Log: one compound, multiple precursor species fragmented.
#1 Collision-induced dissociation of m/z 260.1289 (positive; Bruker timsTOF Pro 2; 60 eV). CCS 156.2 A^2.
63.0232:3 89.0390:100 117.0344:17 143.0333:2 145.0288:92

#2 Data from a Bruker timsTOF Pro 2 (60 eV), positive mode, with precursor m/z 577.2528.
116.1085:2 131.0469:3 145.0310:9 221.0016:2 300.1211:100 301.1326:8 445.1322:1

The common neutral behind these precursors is 277.1322 from 260.1289 as [M+H-H2O]+; 277.1318 from 577.2528 as [2M+Na]+.
{"formula": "C15H19NO4", "fragments": "from the [M+H-H2O]+ precursor, 145.0288 C9H5O2+, 117.0344 C8H5O+, 89.0390 C7H5+", "smiles": "CN(CC(C)(CO)CO)C(=O)c1coc2ccccc12", "name": "N-[3-hydroxy-2-(hydroxymethyl)-2-methylpropyl]-N-methyl-1-benzofuran-3-carboxamide"}
